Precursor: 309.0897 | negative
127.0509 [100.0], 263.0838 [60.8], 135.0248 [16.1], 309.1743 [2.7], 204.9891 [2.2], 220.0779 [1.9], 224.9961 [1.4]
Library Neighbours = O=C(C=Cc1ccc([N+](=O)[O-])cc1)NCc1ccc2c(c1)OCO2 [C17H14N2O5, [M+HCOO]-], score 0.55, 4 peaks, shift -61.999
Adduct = [M+HCOO]-
Formula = C13H13FN2O3
Neutral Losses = CH2O2 (formic acid from the adduct) to 263.0838
Smiles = O=C1CCC(NC(=O)Cc2ccc(F)cc2)C(=O)N1
Instrument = Orbitrap ID-X
Collision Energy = NCE 20%
